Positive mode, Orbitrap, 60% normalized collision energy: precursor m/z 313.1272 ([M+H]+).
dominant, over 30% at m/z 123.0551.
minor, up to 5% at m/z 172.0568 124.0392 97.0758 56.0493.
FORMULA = C14H15F3N4O
PRECURSOR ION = C14H16F3N4O+
SMILES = c1(C)c(C(=O)NC(C)c2ccc(C(F)(F)F)nc2)cnn1C
